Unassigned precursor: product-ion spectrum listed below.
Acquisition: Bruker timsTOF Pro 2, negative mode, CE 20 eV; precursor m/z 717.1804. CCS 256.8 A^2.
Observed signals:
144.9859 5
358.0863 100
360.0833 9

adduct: [2M-H]-
neutral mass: 359.0936
precursor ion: C32H37Cl2F2N2O10-
fragments: 358.0863 C16H18ClFNO5-, 144.9859 C6H3ClFO-
formula: C16H19ClFNO5
groups: carboxylic acid; amide; benzene ring; aryl fluoride; aryl chloride
smiles: O=C(O)CCN(C(=O)COc1ccc(F)c(Cl)c1)C1CCOCC1
